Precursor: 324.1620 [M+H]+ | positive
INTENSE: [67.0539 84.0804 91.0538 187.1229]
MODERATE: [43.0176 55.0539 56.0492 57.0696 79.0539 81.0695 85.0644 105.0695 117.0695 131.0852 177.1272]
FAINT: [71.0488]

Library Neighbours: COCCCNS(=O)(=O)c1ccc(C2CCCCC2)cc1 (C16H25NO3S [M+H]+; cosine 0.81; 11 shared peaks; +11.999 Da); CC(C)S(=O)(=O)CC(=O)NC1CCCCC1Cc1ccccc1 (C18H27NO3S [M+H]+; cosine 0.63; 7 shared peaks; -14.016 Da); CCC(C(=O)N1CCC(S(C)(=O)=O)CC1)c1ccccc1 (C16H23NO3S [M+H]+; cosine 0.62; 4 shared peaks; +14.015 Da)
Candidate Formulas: C18H18FN5 (+0.3 ppm), C14H23F2NO5 (+0.9 ppm), C17H25NO3S (-2.4 ppm), C15H19F2N5O (-3.2 ppm), C17H22FNO4 (+4.4 ppm); 13 CHNOPSFCl formulas within 5 ppm
Formula: C17H25NO3S
Diagnostic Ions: 91.0538 = benzyl/tropylium, 57.0696 = butyl cation
Smiles: c1cc(S(=O)(=O)NCC2CCCO2)ccc1C1CCCCC1
Instrument: Orbitrap ID-X
Collision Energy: NCE 60%
